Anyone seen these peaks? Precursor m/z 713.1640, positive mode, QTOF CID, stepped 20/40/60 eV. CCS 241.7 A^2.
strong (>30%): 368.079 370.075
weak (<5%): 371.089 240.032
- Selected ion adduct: [2M+Na]+
- What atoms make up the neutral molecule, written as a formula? C17H16ClN3O3
- 2D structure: Cc1ocnc1-c1noc(C2(c3ccc(Cl)cc3)CCOCC2)n1
